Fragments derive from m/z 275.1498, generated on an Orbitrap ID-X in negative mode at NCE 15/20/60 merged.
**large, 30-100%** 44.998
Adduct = [M+HCOO]-
Formula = C12H22O4
Fragments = 44.998 CHO2-
